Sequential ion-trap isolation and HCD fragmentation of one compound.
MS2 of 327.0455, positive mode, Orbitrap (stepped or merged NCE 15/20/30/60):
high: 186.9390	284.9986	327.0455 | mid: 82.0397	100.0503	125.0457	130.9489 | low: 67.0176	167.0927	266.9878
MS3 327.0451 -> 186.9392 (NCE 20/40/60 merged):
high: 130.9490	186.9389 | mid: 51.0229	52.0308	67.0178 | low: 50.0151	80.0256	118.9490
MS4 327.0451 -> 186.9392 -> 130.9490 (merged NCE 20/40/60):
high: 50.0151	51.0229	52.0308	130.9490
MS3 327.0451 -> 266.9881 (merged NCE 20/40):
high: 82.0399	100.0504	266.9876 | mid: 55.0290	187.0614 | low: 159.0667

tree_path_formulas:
C12H16BrN4O2+ -(C6H12N4)-> C6H4BrO2+ -(C2O2)-> C4H4Br+
C12H16BrN4O2+ -(C3H8O)-> C9H8BrN4O+
1. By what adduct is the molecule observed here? [M+H]+
2. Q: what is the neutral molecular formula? C12H15BrN4O2
3. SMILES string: Cc1cc(Br)oc1C(=O)NCc1nncn1C(C)C
